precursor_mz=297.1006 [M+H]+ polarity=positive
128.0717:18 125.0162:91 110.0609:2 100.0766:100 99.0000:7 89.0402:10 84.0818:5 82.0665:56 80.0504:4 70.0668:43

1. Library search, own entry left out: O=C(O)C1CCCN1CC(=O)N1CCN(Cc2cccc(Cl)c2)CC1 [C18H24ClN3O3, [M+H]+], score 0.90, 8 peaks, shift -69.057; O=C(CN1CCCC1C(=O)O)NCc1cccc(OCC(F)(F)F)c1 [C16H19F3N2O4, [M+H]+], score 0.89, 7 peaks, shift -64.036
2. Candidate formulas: C14H17ClN2O3 (+1.9 ppm), C13H17N2O4P (+2.5 ppm), C10H15F3N4OS (+4.9 ppm), C9H17FN4O4S (-7.2 ppm); 41 CHNOPSFCl formulas within 10 ppm
3. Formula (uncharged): C14H17ClN2O3
4. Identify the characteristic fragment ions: 125.0162 = chlorobenzyl, 70.0668 = pyrrolinium (proline/pyrrolidine immonium)
5. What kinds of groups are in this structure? carboxylic acid; amide; tertiary amine; benzene ring; pyrrolidine; aryl chloride
6. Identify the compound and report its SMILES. O=C(CN1CCCC1C(=O)O)NCc1cccc(Cl)c1
7. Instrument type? Bruker timsTOF Pro 2
8. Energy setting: 60 eV
9. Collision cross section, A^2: 173.7
